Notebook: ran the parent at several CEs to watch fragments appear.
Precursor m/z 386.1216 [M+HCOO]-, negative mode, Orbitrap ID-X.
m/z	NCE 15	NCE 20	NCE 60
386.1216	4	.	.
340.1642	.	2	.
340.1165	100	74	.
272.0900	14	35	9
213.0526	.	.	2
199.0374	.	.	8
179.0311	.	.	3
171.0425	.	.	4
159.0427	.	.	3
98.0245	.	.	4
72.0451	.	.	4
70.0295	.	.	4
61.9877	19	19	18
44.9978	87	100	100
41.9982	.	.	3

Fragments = 340.1165 C17H17F3NO3-, 272.0900 C13H13F3NO2-
Formula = C17H18F3NO3
Smiles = CC(O)(CNC(=O)CCc1ccc(C(F)(F)F)cc1)c1ccco1
